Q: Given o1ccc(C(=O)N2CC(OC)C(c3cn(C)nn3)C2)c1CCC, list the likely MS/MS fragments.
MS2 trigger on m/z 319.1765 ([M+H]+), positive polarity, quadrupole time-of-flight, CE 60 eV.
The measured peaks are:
79.0539:84[C6H7+] 80.0254:44[C3H2N3+] 81.0332:46[C5H5O+] 81.0697:56[C6H9+] 91.0542:76[C7H7+] 108.0208:56 109.0283:100[C6H5O2+] 137.0595:64[C8H9O2+]
CCS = 173.3
